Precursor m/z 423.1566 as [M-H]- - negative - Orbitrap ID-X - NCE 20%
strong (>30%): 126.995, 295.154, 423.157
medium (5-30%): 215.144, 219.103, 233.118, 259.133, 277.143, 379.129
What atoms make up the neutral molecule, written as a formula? C22H29ClO6. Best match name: cloprostenol. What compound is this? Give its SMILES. c1(Cl)cccc(OCC(O)C=CC2C(O)CC(O)C2CC=CCCCC(=O)O)c1.
